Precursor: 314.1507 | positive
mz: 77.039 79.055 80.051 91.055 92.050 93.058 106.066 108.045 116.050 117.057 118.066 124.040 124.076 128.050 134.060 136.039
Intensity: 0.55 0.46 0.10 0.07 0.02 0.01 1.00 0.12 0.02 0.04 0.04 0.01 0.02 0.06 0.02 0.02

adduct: [M+H]+
formula: C17H19N3O3
smiles: O1CCC(NC(=O)c2cc(C)c(C)cn2)C1c1ccc(=O)[nH]c1
instrument: Bruker timsTOF Pro 2
collision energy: 60 eV
ccs: 182.8
